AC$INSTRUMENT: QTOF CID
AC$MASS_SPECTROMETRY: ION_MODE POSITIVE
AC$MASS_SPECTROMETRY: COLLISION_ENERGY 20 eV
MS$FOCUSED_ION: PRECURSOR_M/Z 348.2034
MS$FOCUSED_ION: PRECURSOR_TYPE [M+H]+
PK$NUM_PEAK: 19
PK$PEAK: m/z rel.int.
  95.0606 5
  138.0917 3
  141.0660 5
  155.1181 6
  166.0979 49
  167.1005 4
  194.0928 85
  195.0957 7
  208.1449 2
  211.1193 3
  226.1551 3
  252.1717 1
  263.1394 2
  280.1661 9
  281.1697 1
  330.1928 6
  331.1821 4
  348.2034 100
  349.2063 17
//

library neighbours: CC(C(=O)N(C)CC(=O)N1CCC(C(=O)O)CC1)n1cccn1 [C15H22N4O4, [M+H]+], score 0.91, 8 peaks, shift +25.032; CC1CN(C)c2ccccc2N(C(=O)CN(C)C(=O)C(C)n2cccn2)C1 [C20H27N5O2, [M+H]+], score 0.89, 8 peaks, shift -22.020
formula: C17H25N5O3
smiles: CC(C(=O)N(C)CC(=O)NC1CCC(=O)NC1C1CC1)n1cccn1
